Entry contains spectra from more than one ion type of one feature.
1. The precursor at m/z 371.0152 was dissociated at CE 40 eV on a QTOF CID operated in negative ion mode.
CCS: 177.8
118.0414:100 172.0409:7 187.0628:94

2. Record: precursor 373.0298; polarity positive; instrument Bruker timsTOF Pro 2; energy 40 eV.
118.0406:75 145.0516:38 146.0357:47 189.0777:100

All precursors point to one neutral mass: 372.0225 from 371.0152 as [M-H]-; 372.0225 from 373.0298 as [M+H]+.
Formula	C16H13BrN4O2
Fragments	from the [M-H]- precursor, 187.0628 C9H7N4O-, 172.0409 C10H6NO2-, 118.0414 C6H4N3-
Smiles	O=C(c1ccc2nc[nH]c2n1)N1CCOc2ccc(Br)cc2C1
